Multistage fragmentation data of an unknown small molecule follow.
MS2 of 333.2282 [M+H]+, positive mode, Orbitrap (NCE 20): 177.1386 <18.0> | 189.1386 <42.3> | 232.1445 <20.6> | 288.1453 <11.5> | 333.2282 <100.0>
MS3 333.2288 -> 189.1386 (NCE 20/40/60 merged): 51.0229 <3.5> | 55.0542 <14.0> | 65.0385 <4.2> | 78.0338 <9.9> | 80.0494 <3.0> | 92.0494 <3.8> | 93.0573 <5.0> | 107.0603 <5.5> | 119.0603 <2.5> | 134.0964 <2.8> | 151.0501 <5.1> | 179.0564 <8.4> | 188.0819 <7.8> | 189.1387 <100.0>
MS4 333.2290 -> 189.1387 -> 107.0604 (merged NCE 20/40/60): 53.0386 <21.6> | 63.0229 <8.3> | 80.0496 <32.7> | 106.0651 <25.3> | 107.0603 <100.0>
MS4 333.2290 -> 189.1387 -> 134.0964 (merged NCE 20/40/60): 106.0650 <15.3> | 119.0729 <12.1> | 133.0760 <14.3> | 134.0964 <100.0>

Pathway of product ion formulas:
C18H29N4O2+ -(C6H12N2O2)-> C12H17N2+ -(C6H10)-> C6H7N2+
C18H29N4O2+ -(C6H12N2O2)-> C12H17N2+ -(C3H5N)-> C9H12N+
FORMULA	C18H28N4O2
SMILES	CC1CCN(c2ccc(CNC(=O)N3CCC(O)CC3)cn2)CC1
